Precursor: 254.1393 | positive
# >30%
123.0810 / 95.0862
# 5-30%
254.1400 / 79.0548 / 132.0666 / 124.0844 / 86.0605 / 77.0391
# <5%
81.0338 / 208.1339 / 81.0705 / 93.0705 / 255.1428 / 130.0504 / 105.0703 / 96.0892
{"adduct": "[M+H]+", "formula": "C13H19NO4", "rdbe": "5", "smiles": "O=C(O)C1CN(C(=O)C2C3CCCCC32)CCO1", "name": "4-{bicyclo[4.1.0]heptane-7-carbonyl}morpholine-2-carboxylic acid", "instrument": "Bruker timsTOF Pro 2", "collision_energy": "stepped 20/40/60 eV", "ccs": "155.7"}
